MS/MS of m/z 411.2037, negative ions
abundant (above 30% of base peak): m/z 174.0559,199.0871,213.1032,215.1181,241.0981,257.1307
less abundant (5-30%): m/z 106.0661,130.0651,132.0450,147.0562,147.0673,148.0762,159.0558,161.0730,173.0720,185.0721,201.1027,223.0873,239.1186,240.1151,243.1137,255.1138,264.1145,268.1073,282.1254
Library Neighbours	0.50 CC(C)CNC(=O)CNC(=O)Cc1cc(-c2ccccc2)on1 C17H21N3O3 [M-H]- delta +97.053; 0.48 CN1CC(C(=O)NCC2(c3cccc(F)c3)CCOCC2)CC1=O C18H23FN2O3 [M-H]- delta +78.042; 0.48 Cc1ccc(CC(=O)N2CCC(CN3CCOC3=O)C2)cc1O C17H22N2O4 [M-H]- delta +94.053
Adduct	[M-H]-
Formula	C22H28N4O4
Smiles	C1CCCN(C(=O)c2cccc(NC(C)=O)c2C)C1c1nnc(C2CCOCC2)o1
Name	N-(2-methyl-3-{2-[5-(oxan-4-yl)-1,3,4-oxadiazol-2-yl]piperidine-1-carbonyl}phenyl)acetamide
Instrument	Bruker timsTOF Pro 2
Collision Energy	60 eV
Ccs	209.5
